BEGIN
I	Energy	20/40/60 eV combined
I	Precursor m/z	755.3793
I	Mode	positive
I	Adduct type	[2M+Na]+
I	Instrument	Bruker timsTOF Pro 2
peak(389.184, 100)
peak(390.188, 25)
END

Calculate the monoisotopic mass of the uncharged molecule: 366.1943
State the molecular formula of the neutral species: C22H26N2O3
What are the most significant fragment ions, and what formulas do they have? 389.184 C22H26N2NaO3+
